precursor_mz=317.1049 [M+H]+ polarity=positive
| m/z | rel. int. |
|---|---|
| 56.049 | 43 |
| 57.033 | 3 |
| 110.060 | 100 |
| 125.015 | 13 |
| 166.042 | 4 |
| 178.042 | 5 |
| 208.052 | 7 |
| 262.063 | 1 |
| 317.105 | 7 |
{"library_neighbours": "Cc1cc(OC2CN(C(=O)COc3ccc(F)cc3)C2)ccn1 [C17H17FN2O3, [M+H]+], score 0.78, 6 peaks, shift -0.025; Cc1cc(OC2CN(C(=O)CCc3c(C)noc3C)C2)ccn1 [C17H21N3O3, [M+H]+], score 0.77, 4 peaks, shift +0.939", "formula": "C17H17ClN2O2", "fragments": "208.052 C11H11ClNO+, 178.042 C10H9ClN+, 166.042 C9H9ClN+, 125.015 C7H6Cl+, 110.060 C6H8NO+, 56.049 C3H6N+", "rdbe": "10", "smiles": "Cc1cc(OC2CN(C(=O)Cc3ccc(Cl)cc3)C2)ccn1", "instrument": "Orbitrap ID-X", "collision_energy": "30% (normalized)"}
